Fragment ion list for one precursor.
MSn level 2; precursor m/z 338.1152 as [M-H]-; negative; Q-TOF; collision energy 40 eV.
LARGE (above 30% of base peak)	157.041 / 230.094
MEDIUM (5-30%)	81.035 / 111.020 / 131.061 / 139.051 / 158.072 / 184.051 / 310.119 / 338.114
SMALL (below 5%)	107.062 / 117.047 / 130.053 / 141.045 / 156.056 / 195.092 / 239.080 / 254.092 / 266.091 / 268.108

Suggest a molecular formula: C18H17N3O4. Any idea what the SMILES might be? CCOC(=O)c1ccn(-c2cccc(NC(=O)c3ccoc3C)c2)n1. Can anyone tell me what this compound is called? ethyl 1-[3-(2-methylfuran-3-amido)phenyl]-1H-pyrazole-3-carboxylate.
